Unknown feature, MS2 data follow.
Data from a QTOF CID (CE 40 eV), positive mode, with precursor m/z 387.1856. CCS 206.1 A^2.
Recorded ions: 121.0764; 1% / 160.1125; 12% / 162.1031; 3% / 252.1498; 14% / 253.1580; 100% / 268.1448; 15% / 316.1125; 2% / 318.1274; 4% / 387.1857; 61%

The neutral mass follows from [M+H]+ as 387.1856 - 1.0073 = 386.1783 Da.
Accurate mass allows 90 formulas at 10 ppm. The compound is C20H26N4O2S (+1.8 ppm, 10 rings plus double bonds).
Given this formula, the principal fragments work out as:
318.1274 C16H20N3O2S+, loss of C4H7N
252.1498 C16H18N3+, loss of C4H9NO2S
Each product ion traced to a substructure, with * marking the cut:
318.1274 *S(=O)(=O)c1ccc(CNc2nc(C)nc3c2CCCC3)cc1
252.1498 *c1ccc(CNc2nc(C)nc3c2CCCC3)cc1
The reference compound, Cc1nc2c(c(NCc3ccc(S(=O)(=O)N4CCCC4)cc3)n1)CCCC2, has the formula C20H26N4O2S.
